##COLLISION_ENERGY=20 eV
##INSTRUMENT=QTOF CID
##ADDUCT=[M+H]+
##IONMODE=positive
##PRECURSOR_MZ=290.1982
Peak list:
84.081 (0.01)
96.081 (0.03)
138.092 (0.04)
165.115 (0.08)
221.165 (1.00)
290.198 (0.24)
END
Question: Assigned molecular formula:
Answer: C15H23N5O
Question: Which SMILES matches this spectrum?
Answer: CC(C)(C)c1cnc(CN2CCCC2Cn2cncn2)o1
